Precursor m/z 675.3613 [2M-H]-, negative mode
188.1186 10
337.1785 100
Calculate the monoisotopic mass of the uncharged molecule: 338.1855. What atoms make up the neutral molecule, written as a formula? C18H22N6O. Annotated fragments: 337.1785 C18H21N6O-, 188.1186 C11H14N3-. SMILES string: Cc1nnccc1C(=O)N1CC(c2nc(C3CC3)n[nH]2)C(C2CC2)C1. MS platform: Bruker timsTOF Pro 2. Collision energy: 60 eV. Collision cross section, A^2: 258.4.
